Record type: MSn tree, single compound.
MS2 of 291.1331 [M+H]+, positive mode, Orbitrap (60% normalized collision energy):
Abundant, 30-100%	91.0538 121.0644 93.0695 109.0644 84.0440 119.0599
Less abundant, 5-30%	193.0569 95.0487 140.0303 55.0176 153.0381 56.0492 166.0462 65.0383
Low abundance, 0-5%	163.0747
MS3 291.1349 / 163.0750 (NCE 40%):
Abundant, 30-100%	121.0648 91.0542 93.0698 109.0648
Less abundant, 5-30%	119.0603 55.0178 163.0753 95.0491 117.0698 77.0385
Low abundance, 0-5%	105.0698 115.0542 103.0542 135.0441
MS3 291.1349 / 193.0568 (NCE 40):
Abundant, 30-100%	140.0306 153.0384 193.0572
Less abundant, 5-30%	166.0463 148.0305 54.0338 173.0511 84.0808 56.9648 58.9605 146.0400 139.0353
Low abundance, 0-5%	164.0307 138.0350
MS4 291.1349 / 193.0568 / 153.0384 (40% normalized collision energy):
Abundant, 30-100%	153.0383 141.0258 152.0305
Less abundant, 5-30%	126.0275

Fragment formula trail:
C15H19N2O4+, minus C5H8N2O2 gives C10H11O2+
1. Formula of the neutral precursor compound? C15H18N2O4
2. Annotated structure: Cc1ccc(OCCC(=O)NC2CCC(=O)NC2=O)cc1
